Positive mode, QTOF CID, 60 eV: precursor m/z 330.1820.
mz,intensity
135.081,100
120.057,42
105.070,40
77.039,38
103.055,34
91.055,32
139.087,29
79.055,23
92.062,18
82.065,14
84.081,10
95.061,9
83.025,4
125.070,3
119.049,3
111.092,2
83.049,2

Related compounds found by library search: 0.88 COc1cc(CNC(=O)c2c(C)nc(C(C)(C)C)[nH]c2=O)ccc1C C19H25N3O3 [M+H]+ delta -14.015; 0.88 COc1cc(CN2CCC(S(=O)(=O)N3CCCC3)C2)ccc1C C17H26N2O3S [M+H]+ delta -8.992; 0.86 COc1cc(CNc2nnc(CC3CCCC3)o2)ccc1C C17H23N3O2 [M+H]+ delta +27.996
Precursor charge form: [M+H]+
Exact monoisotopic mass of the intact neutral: 329.1739
What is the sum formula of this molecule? C18H23N3O3
What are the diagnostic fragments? 91.055 = benzyl/tropylium, 84.081 = tetrahydropyridinium (piperidine type), 77.039 = phenyl
Record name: 2-(3-methoxy-4-methylphenyl)-1-[3-(3-methyl-1,2,4-oxadiazol-5-yl)piperidin-1-yl]ethan-1-one
Enter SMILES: COc1cc(CC(=O)N2CCCC(c3nc(C)no3)C2)ccc1C
